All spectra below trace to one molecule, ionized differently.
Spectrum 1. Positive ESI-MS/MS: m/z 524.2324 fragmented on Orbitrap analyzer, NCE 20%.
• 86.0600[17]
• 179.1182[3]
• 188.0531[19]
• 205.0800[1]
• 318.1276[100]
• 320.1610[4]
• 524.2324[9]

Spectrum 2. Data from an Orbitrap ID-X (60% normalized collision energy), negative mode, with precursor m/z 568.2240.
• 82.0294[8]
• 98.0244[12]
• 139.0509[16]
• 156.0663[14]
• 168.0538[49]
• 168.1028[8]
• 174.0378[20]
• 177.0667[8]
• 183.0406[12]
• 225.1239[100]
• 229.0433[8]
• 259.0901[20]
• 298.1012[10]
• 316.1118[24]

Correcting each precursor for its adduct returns 523.2251 from 524.2324 as [M+H]+, 523.2258 from 568.2240 as [M+HCOO]-.
Formula	C27H33N5O4S
Fragments	from the [M+H]+ precursor, 320.1610 C16H22N3O4+; 188.0531 C11H10NS+; 179.1182 C10H15N2O+; 86.0600 C4H8NO+
Smiles	Cc1ncsc1-c1ccc(CNC(=O)C2CC(O)CN2C(=O)C(NC(=O)C2(C#N)CC2)C(C)(C)C)cc1
